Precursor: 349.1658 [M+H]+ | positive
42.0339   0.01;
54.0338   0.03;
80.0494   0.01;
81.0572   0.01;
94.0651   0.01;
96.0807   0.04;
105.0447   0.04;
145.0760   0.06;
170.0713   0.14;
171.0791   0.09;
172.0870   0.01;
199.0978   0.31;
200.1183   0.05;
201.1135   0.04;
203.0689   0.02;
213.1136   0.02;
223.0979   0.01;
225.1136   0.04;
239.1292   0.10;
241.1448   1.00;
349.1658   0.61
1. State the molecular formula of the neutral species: C20H20N4O2
2. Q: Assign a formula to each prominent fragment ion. 241.1448 C14H17N4+, 239.1292 C14H15N4+, 225.1136 C13H13N4+, 199.0978 C11H11N4+, 171.0791 C10H9N3+, 170.0713 C10H8N3+, 145.0760 C9H9N2+, 105.0447 C6H5N2+
3. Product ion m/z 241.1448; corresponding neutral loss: C6H4O2
4. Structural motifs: benzene ring; pyridine; pyrimidine
5. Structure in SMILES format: Cc1cc(N(C)CC2COc3ccccc3O2)nc(-c2cccnc2)n1
6. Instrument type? Orbitrap ID-X, MSn scans merged into one pseudo-MS2
7. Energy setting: NCE 20/40/45/60 merged
